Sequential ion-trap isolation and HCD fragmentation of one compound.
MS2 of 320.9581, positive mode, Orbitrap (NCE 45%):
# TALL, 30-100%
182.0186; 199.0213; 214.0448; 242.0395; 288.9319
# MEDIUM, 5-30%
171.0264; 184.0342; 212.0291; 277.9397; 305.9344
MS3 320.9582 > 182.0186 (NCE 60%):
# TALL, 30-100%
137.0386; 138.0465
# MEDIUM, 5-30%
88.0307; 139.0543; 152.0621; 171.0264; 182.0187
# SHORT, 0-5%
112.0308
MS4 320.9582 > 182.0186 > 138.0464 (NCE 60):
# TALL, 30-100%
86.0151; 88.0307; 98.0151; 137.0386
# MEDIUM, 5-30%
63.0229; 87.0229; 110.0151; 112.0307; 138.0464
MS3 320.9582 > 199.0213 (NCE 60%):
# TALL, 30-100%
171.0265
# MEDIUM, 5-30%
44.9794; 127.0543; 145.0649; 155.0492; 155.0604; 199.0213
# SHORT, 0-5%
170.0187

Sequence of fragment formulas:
C14H10BrO2S+ -(C2H4BrO2)-> C12H6S+ -(CS)-> C11H6+
C14H10BrO2S+ -(C2H3BrO)-> C12H7OS+
What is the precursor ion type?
[M+H]+
Best-fit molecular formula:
C14H9BrO2S
SMILES:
COc1cc2ccccc2c(=O)c2cc(Br)sc12
Molecule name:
2-Bromo-10-methoxy-1-thiabenzo[f]azulen-4-one
